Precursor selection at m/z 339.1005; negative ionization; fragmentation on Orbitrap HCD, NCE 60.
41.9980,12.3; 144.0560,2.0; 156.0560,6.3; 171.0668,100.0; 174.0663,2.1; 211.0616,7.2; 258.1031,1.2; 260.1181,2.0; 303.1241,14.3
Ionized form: [M+Cl]-
Identify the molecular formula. C18H16N4O
What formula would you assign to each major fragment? 303.1241 C18H15N4O-, 211.0616 C11H7N4O-, 171.0668 C9H7N4-, 156.0560 C9H6N3-, 41.9980 CNO-
Detected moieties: amide; benzene ring; pyridine; pyrimidine
Structure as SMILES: O=C(CCc1ccccc1)Nc1cnc(-c2cccnc2)nc1
So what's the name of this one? 3-PHENYL-N-[2-(PYRIDIN-3-YL)PYRIMIDIN-5-YL]PROPANAMIDE
